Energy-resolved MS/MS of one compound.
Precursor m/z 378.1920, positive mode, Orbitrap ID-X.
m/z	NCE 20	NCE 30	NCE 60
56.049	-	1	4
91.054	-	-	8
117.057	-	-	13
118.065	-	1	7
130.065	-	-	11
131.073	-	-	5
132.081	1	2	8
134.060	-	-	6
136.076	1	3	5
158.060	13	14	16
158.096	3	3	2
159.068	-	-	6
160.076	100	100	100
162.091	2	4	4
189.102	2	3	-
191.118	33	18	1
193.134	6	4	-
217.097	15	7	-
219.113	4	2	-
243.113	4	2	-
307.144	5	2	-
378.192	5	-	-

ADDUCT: [M+H]+
FRAGMENTS: 217.097 C12H13N2O2+; 191.118 C11H15N2O+; 160.076 C10H10NO+; 158.060 C10H8NO+; 130.065 C9H8N+; 117.057 C8H7N+
FORMULA: C21H23N5O2
SMILES: COc1cccc(N2CCN(C(=O)c3cn(-c4ccc(C)cc4)nn3)CC2)c1
NAME: 1-(3-methoxyphenyl)-4-[1-(4-methylphenyl)-1H-1,2,3-triazole-4-carbonyl]piperazine
